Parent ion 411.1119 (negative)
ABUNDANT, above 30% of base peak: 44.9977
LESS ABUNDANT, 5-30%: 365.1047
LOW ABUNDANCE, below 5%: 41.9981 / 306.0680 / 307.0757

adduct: [M+HCOO]-
candidate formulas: C13H21Cl2FN6O (-0.3 ppm), C21H19ClN2O2 (+0.5 ppm), C8H18ClF3N8O3 (-1.5 ppm); 60 CHNOPSFCl formulas within 5 ppm
formula: C21H19ClN2O2
precursor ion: C22H20ClN2O4-
class: Diphenylmethanes
smiles: COc1ccc(Cc2ccc(NC(N)=O)cc2)cc1-c1cccc(Cl)c1
instrument: Orbitrap ID-X
collision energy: merged NCE 15/20/60
